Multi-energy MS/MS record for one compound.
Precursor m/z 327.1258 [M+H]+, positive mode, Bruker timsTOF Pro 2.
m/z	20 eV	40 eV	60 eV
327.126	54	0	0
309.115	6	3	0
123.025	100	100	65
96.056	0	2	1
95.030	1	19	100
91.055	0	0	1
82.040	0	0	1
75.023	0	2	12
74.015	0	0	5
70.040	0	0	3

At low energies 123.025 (C7H4FO+) dominates the spectrum; 95.030 (C6H4F+) does so at high energies.
Peak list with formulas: 123.025 C7H4FO+, 95.030 C6H4F+, 75.023 C6H3+. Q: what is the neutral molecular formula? C17H15FN4O2. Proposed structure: O=C(Nc1cccc(OCCn2cncn2)c1)c1ccc(F)cc1.
